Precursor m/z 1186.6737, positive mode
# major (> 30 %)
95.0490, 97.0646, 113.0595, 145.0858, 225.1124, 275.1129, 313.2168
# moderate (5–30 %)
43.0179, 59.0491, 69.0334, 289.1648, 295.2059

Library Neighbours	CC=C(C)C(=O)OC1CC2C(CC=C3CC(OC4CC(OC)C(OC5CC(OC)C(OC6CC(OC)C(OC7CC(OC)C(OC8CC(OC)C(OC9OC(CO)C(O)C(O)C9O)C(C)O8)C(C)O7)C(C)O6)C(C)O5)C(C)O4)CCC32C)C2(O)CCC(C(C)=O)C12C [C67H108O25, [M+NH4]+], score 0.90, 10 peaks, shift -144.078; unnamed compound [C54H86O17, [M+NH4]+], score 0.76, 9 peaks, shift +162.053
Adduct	[M+NH4]+
Formula	C60H96O22
Class	Lipids and lipid-like molecules > Steroids and steroid derivatives
Np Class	Terpenoids; Steroids; Pregnane steroids
Smiles	CC(=CC)C(=O)OC1CC2C(CC=C3CC(OC4CC(OC)C(OC5CC(OC)C(OC6CC(OC)C(OC7CC(OC)C(OC8OC(CO)C(O)C(O)C8O)C(C)O7)C(C)O6)C(C)O5)C(C)O4)CCC32C)C2(O)CCC(C(C)=O)C12C
Name	Hoodigoside I
Instrument	Orbitrap ID-X, MSn scans merged into one pseudo-MS2
Collision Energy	merged NCE 15/20/40/60
